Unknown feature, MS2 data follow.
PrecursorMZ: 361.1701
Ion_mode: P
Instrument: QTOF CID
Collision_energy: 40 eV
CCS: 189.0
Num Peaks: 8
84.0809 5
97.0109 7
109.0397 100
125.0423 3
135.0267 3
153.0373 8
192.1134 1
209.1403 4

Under [M+H]+, neutral M equals 361.1701 - 1.0073 = 360.1628 Da.
Within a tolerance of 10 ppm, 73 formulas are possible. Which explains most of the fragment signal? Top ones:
C11H24N10S2 +0.4 ppm, 100%
C18H24N4O2S +2.3 ppm, 100%
C15H23ClF2N6 -3.5 ppm, 100%
C13H25ClN8S +4.7 ppm, 100%
Spectrum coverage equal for C18H24N4O2S and C11H24N10S2. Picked C18H24N4O2S, +2.3 ppm, RDBE 9.
Key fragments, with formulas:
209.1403 C10H17N4O+, loss of C8H8OS
153.0373 C8H9OS+, loss of C10H16N4O
135.0267 C8H7S+, loss of C10H18N4O2
125.0423 C7H9S+, loss of C11H16N4O2
109.0397 C5H5N2O+, loss of C13H20N2OS
97.0109 C5H5S+, loss of C13H20N4O2
84.0809 C5H10N+, loss of C13H15N3O2S; tetrahydropyridinium (piperidine type)
Matched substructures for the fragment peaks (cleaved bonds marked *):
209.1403 *N1CCC(NC(=O)c2cnn(C)c2)CC1
153.0373 *C(=O)CCCc1cccs1
125.0423 *CCCc1cccs1
109.0397 *C(=O)c1cnn(C)c1
The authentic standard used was 1-methyl-N-{1-[4-(thiophen-2-yl)butanoyl]piperidin-4-yl}-1H-pyrazole-4-carboxamide, C18H24N4O2S, SMILES Cn1cc(C(=O)NC2CCN(C(=O)CCCc3cccs3)CC2)cn1.
